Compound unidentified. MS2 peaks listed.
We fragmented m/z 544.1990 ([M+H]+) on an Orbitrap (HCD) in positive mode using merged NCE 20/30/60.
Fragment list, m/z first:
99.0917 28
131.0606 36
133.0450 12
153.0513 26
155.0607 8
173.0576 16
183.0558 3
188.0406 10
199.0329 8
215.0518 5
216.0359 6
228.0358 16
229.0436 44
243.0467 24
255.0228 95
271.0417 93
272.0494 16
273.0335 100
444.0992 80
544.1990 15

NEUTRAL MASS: 543.1916
PRECURSOR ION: C27H29F3N5O2S+
FORMULA: C27H28F3N5O2S
RDBE: 15
CLASS: Benzene and substituted derivatives / Trifluoromethylbenzenes
GROUPS: amide; tertiary amine; benzene ring; piperazine; thiophene; imidazole; trifluoromethyl
SMILES: c1(OC(C)c2ccccc2C(F)(F)F)cc(-n2cnc3ccc(CN4CCN(C)CC4)cc32)sc1C(N)=O
